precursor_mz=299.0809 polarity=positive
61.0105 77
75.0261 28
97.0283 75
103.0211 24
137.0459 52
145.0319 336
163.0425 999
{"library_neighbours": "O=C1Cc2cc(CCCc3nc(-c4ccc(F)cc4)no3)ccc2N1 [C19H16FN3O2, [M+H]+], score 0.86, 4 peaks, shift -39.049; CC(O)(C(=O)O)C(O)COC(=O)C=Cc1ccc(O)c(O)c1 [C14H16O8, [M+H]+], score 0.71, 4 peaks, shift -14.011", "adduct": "[M+H]+", "neutral_mass": "298.0736", "formula": "C11H14N4O4S", "fragments": "163.0425 C6H11O3S+, 145.0319 C6H9O2S+, 137.0459 C5H5N4O+, 97.0283 C5H5O2+, 61.0105 C2H5S+", "class": "5-deoxy-5-thionucleosides", "groups": "alcohol, thioether, imidazole, pyrimidine", "smiles": "CSCC1OC(n2cnc3c(=O)nc[nH]c32)C(O)C1O", "name": "5'-Methylthioinosine", "instrument": "Orbitrap ID-X", "collision_energy": "NCE 15%"}
